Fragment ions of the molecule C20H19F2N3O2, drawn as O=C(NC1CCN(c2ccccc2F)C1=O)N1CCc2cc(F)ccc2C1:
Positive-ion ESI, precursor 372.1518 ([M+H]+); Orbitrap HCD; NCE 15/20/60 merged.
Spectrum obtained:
- big peaks [>30%]: 372.1511 221.0721 178.0661 160.0554 152.0869
- mid-size peaks [5-30%]: 193.0771 150.0711 135.0601 133.0444 124.0553 122.0397 115.0539
- small peaks [<5%]: 132.0805 130.0649 123.0601 41.0385
